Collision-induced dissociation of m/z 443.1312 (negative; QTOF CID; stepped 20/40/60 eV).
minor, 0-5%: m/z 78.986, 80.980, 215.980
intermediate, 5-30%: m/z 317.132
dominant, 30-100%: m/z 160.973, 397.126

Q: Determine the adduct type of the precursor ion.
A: [M+HCOO]-
Q: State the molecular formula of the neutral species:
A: C18H26N2O4S2
Q: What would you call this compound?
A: N-[(5-methanesulfonylthiophen-2-yl)methyl]-1-(oxan-4-yl)-2-azaspiro[3.3]heptane-2-carboxamide
Q: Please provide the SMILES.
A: CS(=O)(=O)c1ccc(CNC(=O)N2CC3(CCC3)C2C2CCOCC2)s1
